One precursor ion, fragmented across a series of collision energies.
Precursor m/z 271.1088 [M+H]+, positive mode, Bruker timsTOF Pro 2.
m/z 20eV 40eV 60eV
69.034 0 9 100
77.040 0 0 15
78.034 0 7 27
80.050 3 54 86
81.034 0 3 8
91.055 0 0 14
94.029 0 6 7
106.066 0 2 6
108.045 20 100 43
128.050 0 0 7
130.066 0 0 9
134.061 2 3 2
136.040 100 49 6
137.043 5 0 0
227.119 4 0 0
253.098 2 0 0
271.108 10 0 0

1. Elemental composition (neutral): C15H14N2O3
2. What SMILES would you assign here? O=C(Nc1ccc2c(c1)COC2)c1ncoc1C1CC1
